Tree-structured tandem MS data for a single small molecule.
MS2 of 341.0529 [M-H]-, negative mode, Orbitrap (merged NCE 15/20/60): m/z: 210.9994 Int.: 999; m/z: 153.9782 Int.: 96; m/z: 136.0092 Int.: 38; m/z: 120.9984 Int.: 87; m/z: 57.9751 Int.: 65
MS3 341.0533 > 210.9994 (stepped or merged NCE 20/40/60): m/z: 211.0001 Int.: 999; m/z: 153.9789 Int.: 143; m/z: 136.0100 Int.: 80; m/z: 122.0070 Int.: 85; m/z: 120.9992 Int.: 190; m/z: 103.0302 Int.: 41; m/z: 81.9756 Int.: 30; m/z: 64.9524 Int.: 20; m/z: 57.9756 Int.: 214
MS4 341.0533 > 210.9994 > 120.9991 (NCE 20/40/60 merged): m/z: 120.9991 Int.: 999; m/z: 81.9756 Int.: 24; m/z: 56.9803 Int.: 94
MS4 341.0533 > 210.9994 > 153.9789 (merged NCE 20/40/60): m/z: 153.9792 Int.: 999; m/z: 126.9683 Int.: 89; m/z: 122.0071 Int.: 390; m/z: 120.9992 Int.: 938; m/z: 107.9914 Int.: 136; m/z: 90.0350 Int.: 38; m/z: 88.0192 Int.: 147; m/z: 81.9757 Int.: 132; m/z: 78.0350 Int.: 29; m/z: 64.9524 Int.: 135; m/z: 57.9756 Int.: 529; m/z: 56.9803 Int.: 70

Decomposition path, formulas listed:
C16H13N4OS2- -(C8H6N2)-> C8H7N2OS2- -(C2H3NO)-> C6H4NS2-
- Formula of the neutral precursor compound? C16H14N4OS2
- Resolved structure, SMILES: c12cc(C)sc1nc(SCc1nc3ccccc3[nH]1)n(C)c2=O
